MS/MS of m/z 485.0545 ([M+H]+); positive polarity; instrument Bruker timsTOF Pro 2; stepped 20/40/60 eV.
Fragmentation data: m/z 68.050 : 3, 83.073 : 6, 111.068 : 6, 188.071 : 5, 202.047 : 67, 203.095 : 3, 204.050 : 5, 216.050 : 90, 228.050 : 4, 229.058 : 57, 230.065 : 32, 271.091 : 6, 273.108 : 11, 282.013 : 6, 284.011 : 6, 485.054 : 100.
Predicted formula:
C18H16BrF3N6O2
Structure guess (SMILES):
O=C(COc1ccc(Br)cc1)N1CCN(c2cc(C(F)(F)F)nc3ncnn23)CC1
